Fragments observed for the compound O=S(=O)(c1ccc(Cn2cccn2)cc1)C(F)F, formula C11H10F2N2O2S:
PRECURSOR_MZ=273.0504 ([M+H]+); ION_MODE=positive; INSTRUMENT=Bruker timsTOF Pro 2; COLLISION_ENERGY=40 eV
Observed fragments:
strong (>30%): 90.0467 [C7H6+] 154.0084
medium (5-30%): 78.0469 [C6H6+] 89.0390 [C7H5+] 106.0416 107.0493
weak (<5%): 158.0840 [C10H10N2+]
